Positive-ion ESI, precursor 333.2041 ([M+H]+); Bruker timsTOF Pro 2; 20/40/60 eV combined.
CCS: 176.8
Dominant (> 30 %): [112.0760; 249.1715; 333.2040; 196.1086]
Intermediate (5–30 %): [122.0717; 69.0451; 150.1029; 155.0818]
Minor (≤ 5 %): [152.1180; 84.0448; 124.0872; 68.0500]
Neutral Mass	332.1961
Formula	C16H24N6O2
Rdbe	8
Groups	tertiary amine; morpholine
Smiles	Cc1noc(C2C(C)OCCN2Cc2nnc(C3CCC3)n2C)n1
